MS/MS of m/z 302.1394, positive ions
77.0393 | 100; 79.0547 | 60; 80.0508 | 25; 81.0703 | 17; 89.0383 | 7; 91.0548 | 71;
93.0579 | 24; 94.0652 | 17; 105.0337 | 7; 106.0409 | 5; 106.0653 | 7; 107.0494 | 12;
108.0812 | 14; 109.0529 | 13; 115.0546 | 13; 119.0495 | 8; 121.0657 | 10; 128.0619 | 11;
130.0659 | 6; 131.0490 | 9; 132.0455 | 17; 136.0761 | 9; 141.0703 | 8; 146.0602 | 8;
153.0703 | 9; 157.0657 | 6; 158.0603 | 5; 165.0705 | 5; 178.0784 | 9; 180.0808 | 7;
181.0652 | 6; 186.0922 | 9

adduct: [M+H]+
candidate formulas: C10H19N7O2S (+0.1 ppm), C17H19NO4 (+2.4 ppm), C12H20ClN5O2 (+5.2 ppm), C9H24ClN5O2S (-6.0 ppm); 31 CHNOPSFCl formulas within 10 ppm
formula: C17H19NO4
precursor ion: C17H20NO4+
fragments: 132.0455 C8H6NO+; 94.0652 C6H8N+; 93.0579 C6H7N+; 91.0548 C7H7+; 81.0703 C6H9+; 80.0508 C5H6N+; 79.0547 C6H7+; 77.0393 C6H5+
diagnostic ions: 107.0494 = hydroxybenzyl, 91.0548 = benzyl/tropylium, 77.0393 = phenyl
smiles: COC(=O)Cc1ccc(OCc2noc3c2CCCC3)cc1
name: methyl 2-{4-[(4,5,6,7-tetrahydro-1,2-benzoxazol-3-yl)methoxy]phenyl}acetate
instrument: Bruker timsTOF Pro 2
collision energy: 60 eV
ccs: 172.7
